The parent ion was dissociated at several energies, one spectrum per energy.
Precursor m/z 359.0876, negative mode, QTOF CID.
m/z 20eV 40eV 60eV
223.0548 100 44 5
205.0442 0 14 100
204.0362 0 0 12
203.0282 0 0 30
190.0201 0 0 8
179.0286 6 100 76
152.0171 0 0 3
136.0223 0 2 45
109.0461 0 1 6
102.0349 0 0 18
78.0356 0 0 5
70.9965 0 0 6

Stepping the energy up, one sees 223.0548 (C10H11N2O2S-) lose its lead to 205.0442 (C10H9N2OS-).
{"adduct": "[M-H]-", "fragments": "223.0548 C10H11N2O2S-; 205.0442 C10H9N2OS-; 204.0362 C10H8N2OS-; 203.0282 C10H7N2OS-; 179.0286 C8H7N2OS-", "formula": "C18H17FN2O3S", "smiles": "Cc1sc2nc(C(C)OC(=O)Cc3ccc(F)cc3)[nH]c(=O)c2c1C"}
